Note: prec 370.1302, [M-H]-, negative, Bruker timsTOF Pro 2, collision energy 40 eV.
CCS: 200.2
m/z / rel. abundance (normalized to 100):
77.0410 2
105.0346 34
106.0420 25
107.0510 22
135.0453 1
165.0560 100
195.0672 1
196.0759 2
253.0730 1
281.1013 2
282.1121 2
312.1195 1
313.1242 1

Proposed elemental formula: C20H21NO6. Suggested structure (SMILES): COC(=O)Cc1ccc(OCC(=O)Nc2ccc3c(c2)OCCCO3)cc1. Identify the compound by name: methyl 2-(4-{[(3,4-dihydro-2H-1,5-benzodioxepin-7-yl)carbamoyl]methoxy}phenyl)acetate.
